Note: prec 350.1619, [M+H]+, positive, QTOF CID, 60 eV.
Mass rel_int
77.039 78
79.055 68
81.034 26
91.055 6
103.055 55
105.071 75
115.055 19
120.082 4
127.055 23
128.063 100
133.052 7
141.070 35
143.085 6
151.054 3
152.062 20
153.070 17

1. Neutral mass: 349.1539
2. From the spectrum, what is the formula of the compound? C19H19N5O2
3. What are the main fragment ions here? 153.070 C12H9+, 141.070 C11H9+, 115.055 C9H7+, 105.071 C8H9+, 103.055 C8H7+, 81.034 C5H5O+, 79.055 C6H7+, 77.039 C6H5+
4. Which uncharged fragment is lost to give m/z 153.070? C7H11N5O2
5. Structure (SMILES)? Cn1ncc2c(NCc3cccc(COCc4ccco4)c3)ncnc21
6. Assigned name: N-[(3-{[(furan-2-yl)methoxy]methyl}phenyl)methyl]-1-methyl-1H-pyrazolo[3,4-d]pyrimidin-4-amine
